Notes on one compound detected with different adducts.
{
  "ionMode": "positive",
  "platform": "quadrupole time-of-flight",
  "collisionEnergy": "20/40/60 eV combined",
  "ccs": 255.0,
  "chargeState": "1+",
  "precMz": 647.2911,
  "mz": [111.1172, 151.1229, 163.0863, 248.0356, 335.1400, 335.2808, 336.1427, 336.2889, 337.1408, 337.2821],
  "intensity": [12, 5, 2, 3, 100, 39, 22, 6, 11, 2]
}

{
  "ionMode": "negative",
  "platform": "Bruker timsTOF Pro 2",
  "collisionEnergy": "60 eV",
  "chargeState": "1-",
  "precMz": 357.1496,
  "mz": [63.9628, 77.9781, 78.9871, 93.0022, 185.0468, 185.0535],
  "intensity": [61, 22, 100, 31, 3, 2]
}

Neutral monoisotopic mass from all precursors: 312.1509 from 647.2911 as [2M+Na]+, 312.1514 from 357.1496 as [M+HCOO]-.
Question: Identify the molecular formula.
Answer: C15H24N2O3S
Question: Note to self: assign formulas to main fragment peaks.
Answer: from the [M+HCOO]- precursor, 93.0022 C2H5O2S-, 78.9871 CH3O2S-, 77.9781 CH2O2S-, 63.9628 O2S-
Question: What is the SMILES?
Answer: CCC(C)(C)NC(=O)NC(CS(C)(=O)=O)c1ccccc1
